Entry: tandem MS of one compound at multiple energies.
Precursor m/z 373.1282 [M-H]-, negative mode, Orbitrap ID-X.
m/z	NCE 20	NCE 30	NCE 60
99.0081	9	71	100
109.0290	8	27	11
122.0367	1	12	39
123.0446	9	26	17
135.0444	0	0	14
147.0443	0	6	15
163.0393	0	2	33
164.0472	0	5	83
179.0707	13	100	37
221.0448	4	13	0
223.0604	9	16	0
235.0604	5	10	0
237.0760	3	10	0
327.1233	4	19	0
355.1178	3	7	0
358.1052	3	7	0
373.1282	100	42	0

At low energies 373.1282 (C20H21O7-) dominates the spectrum; 99.0081 (C4H3O3-) does so at high energies.
MS2 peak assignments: 327.1233 C19H19O5-, 237.0760 C12H13O5-, 223.0604 C11H11O5-, 221.0448 C11H9O5-, 179.0707 C10H11O3-, 164.0472 C9H8O3-, 163.0393 C9H7O3-, 147.0443 C9H7O2-. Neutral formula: C20H22O7. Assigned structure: COc1cc(CC2COC(=O)C2(O)Cc2ccc(O)c(OC)c2)ccc1O. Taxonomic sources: Wikstroemia indica, Trachelospermum axillare and 16 more.
